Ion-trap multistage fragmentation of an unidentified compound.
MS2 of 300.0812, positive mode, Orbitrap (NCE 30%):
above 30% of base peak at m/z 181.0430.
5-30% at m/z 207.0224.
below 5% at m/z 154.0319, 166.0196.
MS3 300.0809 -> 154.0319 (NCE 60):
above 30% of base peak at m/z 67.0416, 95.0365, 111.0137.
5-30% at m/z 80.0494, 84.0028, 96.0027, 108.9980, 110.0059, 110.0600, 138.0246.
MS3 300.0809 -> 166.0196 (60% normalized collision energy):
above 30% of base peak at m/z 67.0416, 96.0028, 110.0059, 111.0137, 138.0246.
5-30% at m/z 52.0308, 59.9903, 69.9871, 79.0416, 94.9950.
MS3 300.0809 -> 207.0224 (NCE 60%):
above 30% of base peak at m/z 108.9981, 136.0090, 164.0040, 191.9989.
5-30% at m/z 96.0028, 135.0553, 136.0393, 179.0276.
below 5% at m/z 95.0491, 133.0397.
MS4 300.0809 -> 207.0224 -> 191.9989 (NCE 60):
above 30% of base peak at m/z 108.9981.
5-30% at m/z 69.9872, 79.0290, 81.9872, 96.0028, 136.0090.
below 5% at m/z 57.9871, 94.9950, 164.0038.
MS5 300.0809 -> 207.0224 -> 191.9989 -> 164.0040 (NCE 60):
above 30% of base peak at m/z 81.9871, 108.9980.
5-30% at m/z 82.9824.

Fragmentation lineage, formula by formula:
C15H14N3O2S+ -(C8H8NO)-> C7H6N2OS+
C15H14N3O2S+ -(C6H7N)-> C9H7N2O2S+ -(CH3)-> C8H4N2O2S+ -(CO)-> C7H4N2OS+
Question: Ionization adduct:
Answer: [M+H]+
Question: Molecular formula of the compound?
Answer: C15H13N3O2S
Question: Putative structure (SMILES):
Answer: COc1ccc2nc(NC(=O)Nc3ccccc3)sc2c1
Question: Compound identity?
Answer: Frentizole
